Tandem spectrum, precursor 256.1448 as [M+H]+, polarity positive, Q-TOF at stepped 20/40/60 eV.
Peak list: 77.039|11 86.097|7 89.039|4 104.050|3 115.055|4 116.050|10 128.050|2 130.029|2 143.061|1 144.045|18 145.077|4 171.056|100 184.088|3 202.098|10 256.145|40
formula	C15H17N3O
smiles	CN(CC1CC1)C(=O)c1c[nH]nc1-c1ccccc1
